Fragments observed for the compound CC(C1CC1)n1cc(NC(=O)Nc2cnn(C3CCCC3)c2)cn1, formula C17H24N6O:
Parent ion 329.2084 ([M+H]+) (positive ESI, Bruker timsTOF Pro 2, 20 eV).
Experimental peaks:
+++ 30-100% | 329.209,261.146
++ 5-30% | 193.084,178.098
+ 0-5% | 84.056
CCS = 193.0
